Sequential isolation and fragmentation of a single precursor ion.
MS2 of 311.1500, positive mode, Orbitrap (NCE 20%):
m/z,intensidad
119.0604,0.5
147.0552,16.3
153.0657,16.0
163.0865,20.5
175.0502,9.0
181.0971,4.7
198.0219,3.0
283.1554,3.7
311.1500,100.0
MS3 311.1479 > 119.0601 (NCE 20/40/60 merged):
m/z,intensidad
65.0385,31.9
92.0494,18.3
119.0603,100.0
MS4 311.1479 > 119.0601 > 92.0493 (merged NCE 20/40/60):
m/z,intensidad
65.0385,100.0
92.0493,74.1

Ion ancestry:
C17H19N4O2+ -(C10H12N2O2)-> C7H7N2+ -(CHN)-> C6H6N+
1. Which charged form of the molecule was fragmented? [M+H]+
2. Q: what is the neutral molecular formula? C17H18N4O2
3. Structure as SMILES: CCn1nc(C2CC2)cc1C(=O)N1CC(=O)Nc2ccccc21
